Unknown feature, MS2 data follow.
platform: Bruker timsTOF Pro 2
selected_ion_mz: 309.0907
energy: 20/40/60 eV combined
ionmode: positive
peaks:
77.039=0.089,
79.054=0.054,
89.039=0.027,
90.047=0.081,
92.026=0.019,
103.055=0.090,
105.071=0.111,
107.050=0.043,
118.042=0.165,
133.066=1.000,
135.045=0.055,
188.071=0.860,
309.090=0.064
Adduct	[M+H]+
Neutral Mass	308.0831
Formula	C14H16N2O4S
Smiles	C1CCS(=O)(=O)N1Cc1ncc(-c2cccc(OC)c2)o1
